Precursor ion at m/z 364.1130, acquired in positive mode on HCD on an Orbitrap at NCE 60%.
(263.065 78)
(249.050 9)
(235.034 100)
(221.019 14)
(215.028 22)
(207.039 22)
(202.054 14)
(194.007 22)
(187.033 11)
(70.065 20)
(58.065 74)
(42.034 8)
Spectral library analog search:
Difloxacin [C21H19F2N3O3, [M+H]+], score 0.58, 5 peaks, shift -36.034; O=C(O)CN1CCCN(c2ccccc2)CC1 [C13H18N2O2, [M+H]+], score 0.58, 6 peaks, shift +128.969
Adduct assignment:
[M+H]+
Formula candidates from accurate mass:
C18H22NO3PS (-0.2 ppm), C10H18N7O6P (+0.3 ppm), C17H18FN3O3S (+1.2 ppm), C14H17ClF3N5O (-4.5 ppm); 51 CHNOPSFCl formulas within 5 ppm
What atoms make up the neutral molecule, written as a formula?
C17H18FN3O3S
Identify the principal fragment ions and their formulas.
263.065 C13H12FN2OS+; 235.034 C11H8FN2OS+; 58.065 C3H8N+
RDBE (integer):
10
What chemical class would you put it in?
Quinolines and derivatives / Quinoline carboxylic acids
Molecule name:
Rufloxacin
Proposed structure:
CN1CCN(c2c(F)cc3c(=O)c(C(=O)O)cn4c3c2SCC4)CC1
